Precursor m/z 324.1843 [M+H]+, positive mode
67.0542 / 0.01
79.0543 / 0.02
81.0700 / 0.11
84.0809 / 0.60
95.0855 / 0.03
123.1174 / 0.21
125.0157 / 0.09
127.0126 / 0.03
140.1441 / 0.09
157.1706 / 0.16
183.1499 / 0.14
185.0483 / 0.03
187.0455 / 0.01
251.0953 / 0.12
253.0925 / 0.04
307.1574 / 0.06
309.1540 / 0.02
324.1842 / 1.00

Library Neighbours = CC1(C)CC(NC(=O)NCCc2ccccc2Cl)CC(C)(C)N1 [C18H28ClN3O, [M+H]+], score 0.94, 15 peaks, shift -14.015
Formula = C17H26ClN3O
Fragments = 251.0953 C13H16ClN2O+, 183.1499 C10H19N2O+, 157.1706 C9H21N2+, 140.1441 C9H18N+, 125.0157 C7H6Cl+, 123.1174 C9H15+, 84.0809 C5H10N+, 81.0700 C6H9+
Smiles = CC1(C)CC(NC(=O)NCc2ccccc2Cl)CC(C)(C)N1
Instrument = Bruker timsTOF Pro 2
Collision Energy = 20/40/60 eV combined
Ccs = 175.8
